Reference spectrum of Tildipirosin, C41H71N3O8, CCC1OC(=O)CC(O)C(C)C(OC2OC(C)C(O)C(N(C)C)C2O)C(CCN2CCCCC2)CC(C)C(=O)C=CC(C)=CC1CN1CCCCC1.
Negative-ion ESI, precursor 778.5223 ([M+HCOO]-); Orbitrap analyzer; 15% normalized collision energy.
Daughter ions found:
DOMINANT [> 30 %]: m/z 116.0713 [C5H10NO2-]
INTERMEDIATE [5–30 %]: m/z 190.1081 [C8H16NO4-]
MINOR [≤ 5 %]: m/z 778.5253	250.1289
